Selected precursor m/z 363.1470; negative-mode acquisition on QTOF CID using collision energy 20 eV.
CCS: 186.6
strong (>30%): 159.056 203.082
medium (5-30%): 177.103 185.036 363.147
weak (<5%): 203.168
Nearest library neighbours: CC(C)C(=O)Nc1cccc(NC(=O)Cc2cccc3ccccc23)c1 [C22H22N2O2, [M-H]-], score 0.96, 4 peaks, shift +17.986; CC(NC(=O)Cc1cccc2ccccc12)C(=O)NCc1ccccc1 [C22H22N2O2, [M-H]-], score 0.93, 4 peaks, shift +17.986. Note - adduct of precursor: [M-H]-. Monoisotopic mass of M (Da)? 364.1535. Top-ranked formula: C20H20N4O3. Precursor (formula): C20H19N4O3-. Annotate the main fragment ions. 203.082 C11H11N2O2-, 185.036 C10H5N2O2-, 177.103 C10H13N2O-, 159.056 C9H7N2O-. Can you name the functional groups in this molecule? amide, benzene ring. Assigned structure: CCCNC(=O)c1ccccc1NC(=O)Cc1n[nH]c(=O)c2ccccc12.
